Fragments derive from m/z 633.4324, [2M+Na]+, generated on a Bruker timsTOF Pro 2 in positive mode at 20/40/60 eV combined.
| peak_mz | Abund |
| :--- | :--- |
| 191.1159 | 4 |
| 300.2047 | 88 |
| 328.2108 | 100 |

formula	C16H27N5O
fragments	328.2108 C16H27N5NaO+
groups	amide
smiles	O=C(Cn1nnnc1C1CCCCC1)NCC1CCCCC1
